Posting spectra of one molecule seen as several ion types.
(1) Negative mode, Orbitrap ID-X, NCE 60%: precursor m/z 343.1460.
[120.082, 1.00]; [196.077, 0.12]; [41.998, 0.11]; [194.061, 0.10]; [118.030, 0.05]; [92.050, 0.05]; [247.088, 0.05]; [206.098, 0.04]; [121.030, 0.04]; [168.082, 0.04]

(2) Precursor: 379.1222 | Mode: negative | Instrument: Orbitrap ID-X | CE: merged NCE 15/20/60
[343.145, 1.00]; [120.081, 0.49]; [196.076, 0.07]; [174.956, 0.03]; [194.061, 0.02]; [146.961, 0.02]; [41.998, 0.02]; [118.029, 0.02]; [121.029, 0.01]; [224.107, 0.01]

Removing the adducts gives 344.1533 from 343.1460 as [M-H]-, 344.1528 from 379.1222 as [M+Cl]-.
- MolecularFormula: C22H20N2O2
- MS2 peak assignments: from the [M+Cl]- precursor, 343.145 C22H19N2O2-, 120.081 C8H10N-
- Proposed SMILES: Cc1cccc(C)c1NC(=O)c1ccccc1NC(=O)c1ccccc1
